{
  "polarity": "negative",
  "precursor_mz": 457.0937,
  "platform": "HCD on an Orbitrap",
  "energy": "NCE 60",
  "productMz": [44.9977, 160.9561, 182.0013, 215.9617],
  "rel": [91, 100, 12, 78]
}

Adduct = [M+HCOO]-
Neutral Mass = 412.0957
Candidate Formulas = C19H22Cl2N2O4 (-0.4 ppm), C15H17FN6O5S (-2.5 ppm), C19H12N10S (-2.9 ppm), C17H20F4O5S (-3.1 ppm); 124 CHNOPSFCl formulas within 5 ppm
Formula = C19H22Cl2N2O4
Fragments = 215.9617 C8H4Cl2NO2-; 182.0013 C8H5ClNO2-; 160.9561 C6H3Cl2O-
Groups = amide, tertiary amine, benzene ring, morpholine, furan, aryl chloride
Smiles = CCOc1c(Cl)cc(C(=O)NCC(c2ccco2)N2CCOCC2)cc1Cl
